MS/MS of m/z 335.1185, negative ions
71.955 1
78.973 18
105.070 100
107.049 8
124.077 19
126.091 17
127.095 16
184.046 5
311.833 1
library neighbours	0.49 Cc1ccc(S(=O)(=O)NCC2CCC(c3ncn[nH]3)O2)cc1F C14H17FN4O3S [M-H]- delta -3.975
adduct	[M-H]-
neutral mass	336.1256
formula	C15H20N4O3S
fragments	184.046 C8H10NO2S-; 105.070 C8H9-; 78.973 HNO2S-
groups	sulfonamide; benzene ring; piperidine
smiles	CCc1ccccc1S(=O)(=O)N1CCCCC1c1nc(=O)[nH][nH]1
instrument	Bruker timsTOF Pro 2
collision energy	60 eV
ccs	184.5
